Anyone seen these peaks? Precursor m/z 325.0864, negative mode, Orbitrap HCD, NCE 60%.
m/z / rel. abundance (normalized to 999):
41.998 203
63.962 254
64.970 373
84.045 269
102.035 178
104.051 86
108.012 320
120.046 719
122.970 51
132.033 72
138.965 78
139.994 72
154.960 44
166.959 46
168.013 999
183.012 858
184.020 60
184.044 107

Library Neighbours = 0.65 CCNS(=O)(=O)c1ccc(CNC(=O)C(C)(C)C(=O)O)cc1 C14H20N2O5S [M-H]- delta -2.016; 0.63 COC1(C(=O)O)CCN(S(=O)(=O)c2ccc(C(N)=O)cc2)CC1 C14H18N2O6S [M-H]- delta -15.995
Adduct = [M-H]-
Neutral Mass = 326.0936
Formula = C14H18N2O5S
Precursor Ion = C14H17N2O5S-
Rdbe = 7
